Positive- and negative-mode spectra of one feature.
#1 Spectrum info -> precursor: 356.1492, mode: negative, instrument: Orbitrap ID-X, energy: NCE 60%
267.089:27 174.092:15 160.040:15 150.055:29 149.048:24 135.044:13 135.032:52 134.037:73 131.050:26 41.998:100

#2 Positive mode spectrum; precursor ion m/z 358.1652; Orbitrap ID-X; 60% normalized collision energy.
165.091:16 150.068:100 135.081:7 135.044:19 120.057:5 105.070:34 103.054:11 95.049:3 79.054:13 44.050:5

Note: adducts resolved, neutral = 357.1565 from 356.1492 as [M-H]-; 357.1579 from 358.1652 as [M+H]+.
{"formula": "C20H23NO5", "fragments": "from the [M+H]+ precursor, 165.091 C10H13O2+; 150.068 C9H10O2+; 135.044 C8H7O2+; 105.070 C8H9+; 79.054 C6H7+", "smiles": "COc1ccc(OC)c(C(C)NC(=O)CCc2ccc(C(=O)O)cc2)c1"}
